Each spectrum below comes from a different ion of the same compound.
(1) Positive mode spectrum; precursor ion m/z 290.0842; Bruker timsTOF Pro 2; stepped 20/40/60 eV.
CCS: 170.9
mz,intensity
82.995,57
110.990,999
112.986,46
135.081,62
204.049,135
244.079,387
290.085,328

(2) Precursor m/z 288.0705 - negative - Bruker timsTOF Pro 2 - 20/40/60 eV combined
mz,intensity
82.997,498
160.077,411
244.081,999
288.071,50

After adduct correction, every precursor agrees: 289.0769 from 290.0842 as [M+H]+, 289.0778 from 288.0705 as [M-H]-.
FORMULA	C15H15NO3S
FRAGMENTS	from the [M-H]- precursor, 244.081 C14H14NOS-; 160.077 C10H10NO-; 82.997 C4H3S-
SMILES	CC(C)(C(=O)O)c1ccc(NC(=O)c2cccs2)cc1
